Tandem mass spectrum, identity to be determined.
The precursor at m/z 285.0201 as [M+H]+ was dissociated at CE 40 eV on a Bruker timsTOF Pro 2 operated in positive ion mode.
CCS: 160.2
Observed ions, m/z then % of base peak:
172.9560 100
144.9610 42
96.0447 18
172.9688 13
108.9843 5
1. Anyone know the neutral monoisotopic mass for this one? 284.0119
2. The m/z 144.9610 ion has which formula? C6H3Cl2+
3. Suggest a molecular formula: C12H10Cl2N2O2
4. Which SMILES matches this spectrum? Cc1cnc(CNC(=O)c2cc(Cl)ccc2Cl)o1
